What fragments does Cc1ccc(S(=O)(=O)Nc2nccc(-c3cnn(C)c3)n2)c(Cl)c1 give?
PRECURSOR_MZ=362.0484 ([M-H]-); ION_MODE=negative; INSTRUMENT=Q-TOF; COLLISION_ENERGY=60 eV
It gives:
131.0361 (999), 130.0421 (313), 65.0143 (260, C3HN2-), 172.0613 (109)
